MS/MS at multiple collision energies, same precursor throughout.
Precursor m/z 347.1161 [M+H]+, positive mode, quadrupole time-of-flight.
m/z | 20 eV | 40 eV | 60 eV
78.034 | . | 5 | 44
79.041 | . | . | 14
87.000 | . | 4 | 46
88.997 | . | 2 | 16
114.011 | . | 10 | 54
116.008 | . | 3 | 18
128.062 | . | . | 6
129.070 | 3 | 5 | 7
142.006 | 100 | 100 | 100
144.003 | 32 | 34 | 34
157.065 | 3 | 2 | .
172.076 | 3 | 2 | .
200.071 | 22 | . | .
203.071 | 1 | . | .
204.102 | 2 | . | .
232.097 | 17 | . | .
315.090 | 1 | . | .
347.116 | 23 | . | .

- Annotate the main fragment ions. 232.097 C13H14NO3+, 200.071 C12H10NO2+, 142.006 C6H5ClNO+, 114.011 C5H5ClN+, 78.034 C5H4N+
- Molecular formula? C18H19ClN2O3
- Inferred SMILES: COC(=O)C1CN(C(=O)c2cc(Cl)cn2C)CC1c1ccccc1
